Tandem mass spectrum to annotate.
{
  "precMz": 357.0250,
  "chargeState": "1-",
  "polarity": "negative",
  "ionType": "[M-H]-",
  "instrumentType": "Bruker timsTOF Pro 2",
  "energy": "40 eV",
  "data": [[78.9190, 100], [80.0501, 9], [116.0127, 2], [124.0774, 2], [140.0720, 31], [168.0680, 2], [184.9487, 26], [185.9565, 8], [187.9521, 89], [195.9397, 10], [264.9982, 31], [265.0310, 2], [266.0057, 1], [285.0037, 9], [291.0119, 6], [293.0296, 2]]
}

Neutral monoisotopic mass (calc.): 358.0328. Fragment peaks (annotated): 187.9521 C6H4BrFN-; 140.0720 C7H10NO2-; 78.9190 Br-. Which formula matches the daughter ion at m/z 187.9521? C6H4BrFN-. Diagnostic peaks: 78.9190 = bromide. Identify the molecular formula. C14H16BrFN2O3. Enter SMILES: CC1(C(=O)O)CCCN1CC(=O)Nc1ccc(Br)cc1F.
